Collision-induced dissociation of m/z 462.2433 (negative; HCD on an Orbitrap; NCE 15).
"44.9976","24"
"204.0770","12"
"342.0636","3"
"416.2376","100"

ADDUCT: [M+HCOO]-
FORMULA: C22H35N3O3Si
PRECURSOR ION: C23H36N3O5Si-
GROUPS: ester, benzene ring, imidazole
SMILES: CCOC(=O)c1ccc2c(c1)nc(N)n2C1CCC(O[Si](C)(C)C(C)(C)C)CC1
